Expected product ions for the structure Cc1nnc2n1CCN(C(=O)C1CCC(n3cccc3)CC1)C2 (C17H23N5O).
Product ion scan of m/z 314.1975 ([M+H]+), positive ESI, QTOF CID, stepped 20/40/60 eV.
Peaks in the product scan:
[
68.0497[49]
79.0544[67]
80.0509[48]
81.0701[181]
96.0559[77]
120.0810[32]
139.0982[313]
148.1120[29]
165.0778[32]
176.1075[64]
193.1089[58]
247.1559[169]
314.1984[1000]
]
CCS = 169.8
